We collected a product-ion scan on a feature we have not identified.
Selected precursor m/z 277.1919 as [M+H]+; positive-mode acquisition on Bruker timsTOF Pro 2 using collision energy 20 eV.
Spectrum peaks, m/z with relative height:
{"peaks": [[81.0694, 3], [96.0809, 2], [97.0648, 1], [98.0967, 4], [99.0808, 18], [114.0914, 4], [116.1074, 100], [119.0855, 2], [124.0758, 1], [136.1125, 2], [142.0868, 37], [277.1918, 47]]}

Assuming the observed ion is [M+H]+, M is 277.1919 - 1.0073 = 276.1846 Da.
Searched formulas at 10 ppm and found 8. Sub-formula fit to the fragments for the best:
C13H25FN2O3 -1.1 ppm, 96%
C16H24N2O2 +3.1 ppm, 99%
C13H28N2O2S -9.1 ppm, 96%
C16H24N2O2 (+3.1 ppm, RDBE 6) gives the best fit to the product ions.
Product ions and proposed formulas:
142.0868 C7H12NO2+, loss of C9H13N
116.1074 C6H14NO+, loss of C10H11NO
114.0914 C6H12NO+, loss of C10H13NO
99.0808 C6H11O+, loss of C10H14N2O
98.0967 C6H12N+, loss of C10H13NO2
Annotation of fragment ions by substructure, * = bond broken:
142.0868 *C(=O)N1CCC(CCO)C1
116.1074 *N1CCC(CCO)C1
114.0914 *N1CCC(CCO)C1
99.0808 *CCC(C*)CCO
Candidate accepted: Cc1cccc(CCNC(=O)N2CCC(CCO)C2)c1, C16H24N2O2.
